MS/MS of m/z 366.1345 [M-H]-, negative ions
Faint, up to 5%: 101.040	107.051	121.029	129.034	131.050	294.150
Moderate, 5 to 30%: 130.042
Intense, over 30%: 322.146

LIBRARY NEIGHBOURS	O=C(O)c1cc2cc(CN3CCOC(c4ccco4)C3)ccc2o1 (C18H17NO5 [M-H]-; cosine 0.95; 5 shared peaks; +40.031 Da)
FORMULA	C21H21NO5
SMILES	c1cc(OC)cc(C2CN(Cc3ccc4oc(C(=O)O)cc4c3)CCO2)c1
NAME	5-{[2-(3-methoxyphenyl)morpholin-4-yl]methyl}-1-benzofuran-2-carboxylic acid
INSTRUMENT	Bruker timsTOF Pro 2
COLLISION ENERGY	stepped 20/40/60 eV
CCS	202.7
